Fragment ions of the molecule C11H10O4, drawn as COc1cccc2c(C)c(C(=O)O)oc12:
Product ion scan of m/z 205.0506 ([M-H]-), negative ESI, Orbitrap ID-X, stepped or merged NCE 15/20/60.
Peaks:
minor: [103.055 177.055]
moderate: [117.034 119.050 133.066 205.050]
major: [161.060]
